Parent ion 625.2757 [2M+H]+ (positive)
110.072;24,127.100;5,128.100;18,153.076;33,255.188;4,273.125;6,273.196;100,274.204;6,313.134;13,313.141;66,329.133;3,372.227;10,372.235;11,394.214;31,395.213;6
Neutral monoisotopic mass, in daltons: 312.1335
Formula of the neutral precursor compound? C15H16N6O2
In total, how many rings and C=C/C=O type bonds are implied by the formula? 11
Identify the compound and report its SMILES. CCn1cnnc1CNC(=O)Nc1cc(-c2ccccc2)on1
MS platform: Bruker timsTOF Pro 2
CE: 40 eV
CCS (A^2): 241.1
